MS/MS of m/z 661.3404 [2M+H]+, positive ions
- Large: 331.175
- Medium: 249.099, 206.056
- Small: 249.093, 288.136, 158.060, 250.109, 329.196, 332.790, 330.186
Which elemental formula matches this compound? C15H21F3N4O. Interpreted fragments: 331.175 C15H22F3N4O+. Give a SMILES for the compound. n1c[nH]c(C(F)(F)F)c1C(=O)N1CCN(C2CCCCC2)CC1. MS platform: Bruker timsTOF Pro 2. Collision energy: stepped 20/40/60 eV. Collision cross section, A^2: 256.2.
